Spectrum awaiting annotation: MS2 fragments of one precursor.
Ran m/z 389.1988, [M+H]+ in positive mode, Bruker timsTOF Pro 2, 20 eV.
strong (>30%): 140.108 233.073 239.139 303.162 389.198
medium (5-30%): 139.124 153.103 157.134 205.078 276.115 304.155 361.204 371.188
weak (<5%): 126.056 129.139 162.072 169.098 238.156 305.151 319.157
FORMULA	C20H25FN4O3
SMILES	CCN1CCN(C(=O)CCc2nc(-c3ccc(F)c(C)c3)no2)C(C)(C)C1=O
